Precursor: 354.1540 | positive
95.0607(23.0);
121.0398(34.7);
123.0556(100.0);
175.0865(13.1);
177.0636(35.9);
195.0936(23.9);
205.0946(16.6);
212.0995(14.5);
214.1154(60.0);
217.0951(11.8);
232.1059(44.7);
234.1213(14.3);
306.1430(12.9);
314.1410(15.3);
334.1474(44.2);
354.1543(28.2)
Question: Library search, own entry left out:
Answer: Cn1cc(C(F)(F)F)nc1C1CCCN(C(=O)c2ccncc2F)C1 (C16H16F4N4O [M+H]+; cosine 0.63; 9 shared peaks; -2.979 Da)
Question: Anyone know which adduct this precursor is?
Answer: [M+H]+
Question: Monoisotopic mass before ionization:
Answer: 353.1463
Question: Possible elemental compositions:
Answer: C16H18F3N5O (+1.1 ppm), C15H28FNO3S2 (-7.8 ppm), C16H23F4NOS (+8.7 ppm); 55 CHNOPSFCl formulas within 10 ppm
Question: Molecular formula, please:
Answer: C16H18F3N5O
Question: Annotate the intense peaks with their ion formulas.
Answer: 232.1059 C10H13F3N3+; 214.1154 C10H14F2N3+; 123.0556 C6H7N2O+
Question: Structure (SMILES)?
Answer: Cc1nnccc1C(=O)N1CCCC(c2nc(C(F)(F)F)cn2C)C1
Question: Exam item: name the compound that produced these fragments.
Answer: 3-methyl-4-{3-[1-methyl-4-(trifluoromethyl)-1H-imidazol-2-yl]piperidine-1-carbonyl}pyridazine
Question: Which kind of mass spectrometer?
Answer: Bruker timsTOF Pro 2
Question: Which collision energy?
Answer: 40 eV
Question: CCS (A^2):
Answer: 173.4
